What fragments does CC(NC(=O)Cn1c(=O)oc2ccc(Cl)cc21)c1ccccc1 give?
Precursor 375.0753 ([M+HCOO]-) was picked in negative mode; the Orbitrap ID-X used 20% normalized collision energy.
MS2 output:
44.998  9
154.006  2
182.000  72
329.069  100
